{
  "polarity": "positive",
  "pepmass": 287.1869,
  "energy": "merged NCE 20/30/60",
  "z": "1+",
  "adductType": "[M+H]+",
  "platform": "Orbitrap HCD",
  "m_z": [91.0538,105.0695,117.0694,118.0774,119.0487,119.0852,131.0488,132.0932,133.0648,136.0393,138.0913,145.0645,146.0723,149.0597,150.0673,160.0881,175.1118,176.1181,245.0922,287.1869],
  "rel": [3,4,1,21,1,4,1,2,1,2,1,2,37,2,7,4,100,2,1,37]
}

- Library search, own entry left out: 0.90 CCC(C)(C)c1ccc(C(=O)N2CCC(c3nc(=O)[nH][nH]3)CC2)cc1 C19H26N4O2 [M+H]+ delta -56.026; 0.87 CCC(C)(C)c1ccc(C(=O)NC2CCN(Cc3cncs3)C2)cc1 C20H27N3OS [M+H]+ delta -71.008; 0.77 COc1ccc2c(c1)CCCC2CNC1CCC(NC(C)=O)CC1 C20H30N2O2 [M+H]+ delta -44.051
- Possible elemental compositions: C8H24ClFN8 (-0.1 ppm), C16H22N4O (+0.9 ppm), C16H30S2 (+2.6 ppm), C13H23FN4O2 (-3.1 ppm), C14H27N2O2P (-4.9 ppm)
- Molecular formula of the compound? C16H22N4O
- Tentative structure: CCn1cnnc1NC(=O)c1ccc(C(C)(C)CC)cc1
